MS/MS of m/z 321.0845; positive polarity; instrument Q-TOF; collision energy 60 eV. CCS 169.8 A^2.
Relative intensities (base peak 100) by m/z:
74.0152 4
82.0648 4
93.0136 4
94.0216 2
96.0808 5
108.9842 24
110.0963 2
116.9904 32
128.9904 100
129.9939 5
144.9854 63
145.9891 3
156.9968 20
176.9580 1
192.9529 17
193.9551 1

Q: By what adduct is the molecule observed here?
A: [M+H]+
Q: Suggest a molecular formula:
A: C13H18ClFN2O2S
Q: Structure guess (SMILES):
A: CC(N)C1CCCN(S(=O)(=O)c2ccc(Cl)cc2F)C1
